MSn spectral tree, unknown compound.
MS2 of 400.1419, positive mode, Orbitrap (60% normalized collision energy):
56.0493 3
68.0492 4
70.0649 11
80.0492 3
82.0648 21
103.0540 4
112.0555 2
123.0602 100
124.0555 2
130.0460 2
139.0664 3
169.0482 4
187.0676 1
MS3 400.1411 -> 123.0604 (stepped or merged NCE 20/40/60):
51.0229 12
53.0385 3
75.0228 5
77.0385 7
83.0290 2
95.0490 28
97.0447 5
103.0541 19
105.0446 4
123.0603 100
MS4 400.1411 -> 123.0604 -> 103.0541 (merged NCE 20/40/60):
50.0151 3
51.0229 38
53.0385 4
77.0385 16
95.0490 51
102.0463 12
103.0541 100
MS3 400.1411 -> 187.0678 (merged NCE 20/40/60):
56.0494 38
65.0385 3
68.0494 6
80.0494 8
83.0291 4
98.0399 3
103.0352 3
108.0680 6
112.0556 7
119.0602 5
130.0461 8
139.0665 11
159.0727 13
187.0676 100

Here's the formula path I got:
C17H21F3N5OS+ -(C9H13F2N5OS)-> C8H8F+ -(FH)-> C8H7+
adduct: [M+H]+
formula: C17H20F3N5OS
smiles: CSCc1cc(F)ccc1CNC(=O)c1nnn(C2CCNC2)c1C(F)F
